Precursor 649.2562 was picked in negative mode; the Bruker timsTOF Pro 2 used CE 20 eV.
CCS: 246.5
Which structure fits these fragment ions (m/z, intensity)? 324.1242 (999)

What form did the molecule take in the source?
[2M-H]-
Deduce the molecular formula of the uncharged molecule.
C19H19NO4
Precursor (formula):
C38H37N2O8-
Identify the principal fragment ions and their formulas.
324.1242 C19H18NO4-
